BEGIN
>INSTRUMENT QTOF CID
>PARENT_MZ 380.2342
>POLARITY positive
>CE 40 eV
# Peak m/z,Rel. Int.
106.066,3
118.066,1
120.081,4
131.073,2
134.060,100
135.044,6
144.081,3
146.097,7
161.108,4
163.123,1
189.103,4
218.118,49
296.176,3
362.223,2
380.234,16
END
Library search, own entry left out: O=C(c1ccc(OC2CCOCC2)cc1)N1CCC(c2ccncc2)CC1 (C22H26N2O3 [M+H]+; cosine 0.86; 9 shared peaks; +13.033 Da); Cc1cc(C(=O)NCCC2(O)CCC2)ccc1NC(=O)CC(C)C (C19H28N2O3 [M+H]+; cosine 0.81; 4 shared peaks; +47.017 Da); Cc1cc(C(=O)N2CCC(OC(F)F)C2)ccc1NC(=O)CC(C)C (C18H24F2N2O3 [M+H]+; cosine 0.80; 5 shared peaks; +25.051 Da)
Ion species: [M+H]+
What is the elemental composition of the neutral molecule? C23H29N3O2
For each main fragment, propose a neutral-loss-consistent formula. 218.118 C13H16NO2+; 146.097 C10H12N+; 134.060 C8H8NO+
Assigned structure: Cc1cc(C(=O)N2CCC(c3ccncc3)CC2)ccc1NC(=O)CC(C)C
